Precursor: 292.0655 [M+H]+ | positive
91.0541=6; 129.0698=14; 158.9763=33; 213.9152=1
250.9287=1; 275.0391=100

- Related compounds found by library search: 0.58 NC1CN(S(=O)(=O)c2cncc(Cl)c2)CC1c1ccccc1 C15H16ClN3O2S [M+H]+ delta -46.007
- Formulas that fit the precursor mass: C16H15Cl2N (+0.2 ppm), C6H13Cl2F2N7 (+1.6 ppm), C6H18ClN5O2S2 (-2.8 ppm), C6H9F4N5O4 (-2.9 ppm), C13H11FN3O2P (+3.2 ppm); 23 CHNOPSFCl formulas within 5 ppm
- Deduce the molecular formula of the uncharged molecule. C16H15Cl2N
- Ion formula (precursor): C16H16Cl2N+
- What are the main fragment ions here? 275.0391 C16H13Cl2+, 158.9763 C7H5Cl2+, 129.0698 C10H9+
- Telltale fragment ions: 91.0541 = benzyl/tropylium
- Into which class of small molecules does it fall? Tetralins
- Resolved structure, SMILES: NC1CCC(c2ccc(Cl)c(Cl)c2)c2ccccc21
- Compound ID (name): Dasotraline
- MS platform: Orbitrap ID-X
- Which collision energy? NCE 15%
